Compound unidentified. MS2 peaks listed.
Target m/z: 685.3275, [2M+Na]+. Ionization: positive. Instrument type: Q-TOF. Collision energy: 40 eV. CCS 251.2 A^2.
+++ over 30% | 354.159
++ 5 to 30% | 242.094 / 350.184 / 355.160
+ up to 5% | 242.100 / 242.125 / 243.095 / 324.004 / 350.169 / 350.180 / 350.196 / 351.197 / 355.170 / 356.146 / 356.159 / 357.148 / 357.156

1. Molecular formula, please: C18H22FN3O2
2. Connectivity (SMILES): Cc1noc(C)c1NC(=O)NC1(C(C)(C)c2ccc(F)cc2)CC1
